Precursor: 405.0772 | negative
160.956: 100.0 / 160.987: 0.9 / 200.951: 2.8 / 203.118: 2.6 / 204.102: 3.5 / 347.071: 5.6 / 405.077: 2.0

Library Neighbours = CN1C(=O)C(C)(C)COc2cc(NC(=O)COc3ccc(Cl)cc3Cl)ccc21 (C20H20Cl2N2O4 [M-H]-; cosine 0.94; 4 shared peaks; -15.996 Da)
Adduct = [M-H]-
Formula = C20H20Cl2N2O3
Fragments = 347.071 C18H17Cl2N2O-, 160.956 C6H3Cl2O-
Rdbe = 11
Name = 2-(2,4-dichlorophenoxy)-N-[4-(1-piperidinylcarbonyl)phenyl]acetamide
Smiles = O=C(COc1ccc(Cl)cc1Cl)Nc1ccc(C(=O)N2CCCCC2)cc1
Instrument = Orbitrap ID-X
Collision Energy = NCE 30%
